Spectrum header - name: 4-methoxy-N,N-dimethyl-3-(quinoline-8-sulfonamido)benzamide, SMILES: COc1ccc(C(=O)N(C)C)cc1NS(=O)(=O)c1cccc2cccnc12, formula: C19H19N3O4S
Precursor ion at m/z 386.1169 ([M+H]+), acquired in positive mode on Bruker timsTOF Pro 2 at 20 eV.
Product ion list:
big peaks	194.1055 [C10H14N2O2+]	341.0599 [C17H13N2O4S+]	386.1175 [C19H20N3O4S+]
small peaks	150.0556 [C8H8NO2+]	193.0979 [C10H13N2O2+]	277.0975
Collision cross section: 179.6
